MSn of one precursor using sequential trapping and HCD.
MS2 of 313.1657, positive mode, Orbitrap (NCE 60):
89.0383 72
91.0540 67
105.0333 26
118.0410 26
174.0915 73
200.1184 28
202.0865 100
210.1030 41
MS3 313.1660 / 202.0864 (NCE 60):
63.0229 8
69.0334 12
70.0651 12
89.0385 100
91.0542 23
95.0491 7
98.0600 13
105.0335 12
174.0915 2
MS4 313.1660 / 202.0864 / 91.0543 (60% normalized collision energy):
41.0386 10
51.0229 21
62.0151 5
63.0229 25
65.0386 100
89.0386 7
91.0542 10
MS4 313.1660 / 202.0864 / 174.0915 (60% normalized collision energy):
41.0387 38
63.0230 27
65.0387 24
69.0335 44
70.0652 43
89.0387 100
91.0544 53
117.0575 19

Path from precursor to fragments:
C17H21N4O2+, minus C5H9N3 gives C12H12NO2+, minus C5H5NO2 gives C7H7+
C17H21N4O2+, minus C5H9N3 gives C12H12NO2+, minus CO gives C11H12NO+
The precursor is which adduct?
[M+H]+
What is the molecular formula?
C17H20N4O2
Structural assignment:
c1cc(CN2CCCC2=O)ccc1C(=O)Nc1n[nH]c(C)c1C
